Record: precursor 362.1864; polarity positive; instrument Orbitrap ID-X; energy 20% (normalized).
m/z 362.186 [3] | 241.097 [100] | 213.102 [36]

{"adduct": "[M+H]+", "formula": "C22H23N3O2", "fragments": "241.097 C14H13N2O2+; 213.102 C13H13N2O+", "smiles": "CCN(C(=O)Cn1nc(-c2ccc(C)c(C)c2)ccc1=O)c1ccccc1"}
